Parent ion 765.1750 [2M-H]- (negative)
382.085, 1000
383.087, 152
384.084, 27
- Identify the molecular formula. C17H16F3N3O2S
- Which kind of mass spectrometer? Bruker timsTOF Pro 2
- Which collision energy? 40 eV
- Collision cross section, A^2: 273.4
